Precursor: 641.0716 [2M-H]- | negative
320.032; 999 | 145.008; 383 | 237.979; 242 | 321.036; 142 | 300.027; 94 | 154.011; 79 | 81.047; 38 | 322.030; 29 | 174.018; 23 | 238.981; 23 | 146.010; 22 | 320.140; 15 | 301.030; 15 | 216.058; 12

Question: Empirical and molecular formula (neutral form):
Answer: C11H10F3N3O3S
Question: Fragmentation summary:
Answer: 237.979 C7H3F3NO3S-
Question: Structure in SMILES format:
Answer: Cc1[nH]ncc1S(=O)(=O)Nc1cc(C(F)(F)F)ccc1O
Question: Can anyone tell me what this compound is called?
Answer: N-[2-hydroxy-5-(trifluoromethyl)phenyl]-5-methyl-1H-pyrazole-4-sulfonamide
Question: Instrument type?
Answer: Bruker timsTOF Pro 2
Question: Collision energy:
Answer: 20/40/60 eV combined
Question: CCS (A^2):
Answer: 215.9
